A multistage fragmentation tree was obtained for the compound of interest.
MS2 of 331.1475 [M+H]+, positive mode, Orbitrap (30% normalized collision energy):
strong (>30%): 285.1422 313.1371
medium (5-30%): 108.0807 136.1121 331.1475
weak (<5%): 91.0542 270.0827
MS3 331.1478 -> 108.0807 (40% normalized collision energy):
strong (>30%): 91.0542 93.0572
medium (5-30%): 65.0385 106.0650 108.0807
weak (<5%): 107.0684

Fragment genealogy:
C18H23N2O2S+ -(C11H13NO2S)-> C7H10N+
1. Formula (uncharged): C18H22N2O2S
2. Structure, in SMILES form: CCCC1CC(C)(c2csc(Nc3ccc(C)cc3)n2)OC1=O
